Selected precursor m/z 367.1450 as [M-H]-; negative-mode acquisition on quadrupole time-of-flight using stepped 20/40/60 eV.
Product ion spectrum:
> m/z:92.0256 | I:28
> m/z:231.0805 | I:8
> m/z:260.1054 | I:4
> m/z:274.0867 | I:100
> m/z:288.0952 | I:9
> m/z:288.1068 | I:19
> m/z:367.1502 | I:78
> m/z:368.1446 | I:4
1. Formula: C24H20N2O2
2. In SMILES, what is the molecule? O=C(NCc1ccc2ccccc2c1)c1cccc(OCc2cccnc2)c1
